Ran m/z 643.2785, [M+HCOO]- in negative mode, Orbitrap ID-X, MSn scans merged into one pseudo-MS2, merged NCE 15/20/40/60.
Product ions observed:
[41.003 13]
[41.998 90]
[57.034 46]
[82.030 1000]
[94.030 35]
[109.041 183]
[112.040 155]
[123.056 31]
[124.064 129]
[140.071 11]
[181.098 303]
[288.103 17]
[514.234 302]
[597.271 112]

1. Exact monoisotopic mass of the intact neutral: 598.2803
2. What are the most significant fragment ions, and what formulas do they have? 181.098 C9H13N2O2-, 109.041 C5H5N2O-, 82.030 C4H4NO-
3. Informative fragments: 41.998 = cyanate
4. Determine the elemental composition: C31H39FN4O7
5. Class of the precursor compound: Carboxylic acid derivatives
6. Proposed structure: CCOC(=O)C=CC(CC1CCNC1=O)NC(=O)C(CC(=O)C(NC(=O)c1cc(C)on1)C(C)C)Cc1ccc(F)cc1
7. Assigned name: Rupintrivir
